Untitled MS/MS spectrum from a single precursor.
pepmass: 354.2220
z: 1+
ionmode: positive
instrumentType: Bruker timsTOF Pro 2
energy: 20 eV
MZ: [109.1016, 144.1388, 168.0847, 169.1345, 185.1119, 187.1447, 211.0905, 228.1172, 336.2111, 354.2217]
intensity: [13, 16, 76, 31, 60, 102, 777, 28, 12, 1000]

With [M+H]+ as the ion type, we get M = 354.2220 - 1.0073 = 353.2147.
29 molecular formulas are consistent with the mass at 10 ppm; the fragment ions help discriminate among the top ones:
C13H26F3N7O -1.0 ppm, 88%
C18H31N3O2S +2.9 ppm, 100%
C10H27N9O5 +3.4 ppm, 100%
C15H29F2N3O4 +6.0 ppm, 100%
C18H28FN3O3 +9.2 ppm, 95%
Tie-break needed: C18H31N3O2S = C10H27N9O5 on fragment coverage. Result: C18H31N3O2S (+2.9 ppm, RDBE 5).
Explaining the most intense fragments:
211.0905 C10H15N2OS+, loss of C8H17NO
187.1447 C9H19N2O2+, loss of C9H13NS
185.1119 C9H17N2S+, loss of C9H15NO2
169.1345 C9H17N2O+, loss of C9H15NOS
168.0847 C9H14NS+, loss of C9H18N2O2
Annotation: O1C(C)(C)CC(NC(=O)NCCc2nc(C(C)(C)C)cs2)C1(C)C, C18H31N3O2S
Be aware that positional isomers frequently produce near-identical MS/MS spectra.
